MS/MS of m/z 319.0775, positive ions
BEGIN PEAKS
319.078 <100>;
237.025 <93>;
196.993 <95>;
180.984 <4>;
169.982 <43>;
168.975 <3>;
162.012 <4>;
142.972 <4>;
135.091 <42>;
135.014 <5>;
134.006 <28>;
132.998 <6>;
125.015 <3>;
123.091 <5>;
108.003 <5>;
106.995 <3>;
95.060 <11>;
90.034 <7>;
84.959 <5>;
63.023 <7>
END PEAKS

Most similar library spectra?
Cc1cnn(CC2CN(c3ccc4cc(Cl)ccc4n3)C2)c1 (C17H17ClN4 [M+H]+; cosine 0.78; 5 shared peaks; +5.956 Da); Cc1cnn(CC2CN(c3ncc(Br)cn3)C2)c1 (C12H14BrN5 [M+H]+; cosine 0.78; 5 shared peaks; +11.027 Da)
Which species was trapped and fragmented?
[M+H]+
Which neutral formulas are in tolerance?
C13H17ClFN2O2P (+0.6 ppm), C15H15ClN4S (-1.2 ppm), C11H16FN4O2PS (-4.2 ppm); 41 CHNOPSFCl formulas within 5 ppm
Candidate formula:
C15H15ClN4S
Fragment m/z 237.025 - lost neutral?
C4H6N2
Diagnostic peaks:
125.015 = chlorobenzyl
What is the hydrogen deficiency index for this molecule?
10
Enter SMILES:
Cc1cnn(CC2CN(c3nc4c(Cl)cccc4s3)C2)c1
Instrument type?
Orbitrap ID-X, MSn scans merged into one pseudo-MS2
Which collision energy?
merged NCE 20/40/45/60
